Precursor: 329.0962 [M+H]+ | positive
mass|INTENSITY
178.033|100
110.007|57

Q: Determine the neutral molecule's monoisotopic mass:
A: 328.0882
Q: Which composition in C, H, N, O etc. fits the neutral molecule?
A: C17H16N2O3S
Q: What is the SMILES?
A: CC(=O)Nc1ccccc1OCc1nc(-c2ccsc2)oc1C
Q: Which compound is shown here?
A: N-(2-{[5-methyl-2-(thiophen-3-yl)-1,3-oxazol-4-yl]methoxy}phenyl)acetamide
Q: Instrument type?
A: Bruker timsTOF Pro 2
Q: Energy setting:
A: 40 eV
Q: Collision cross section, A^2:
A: 171.7
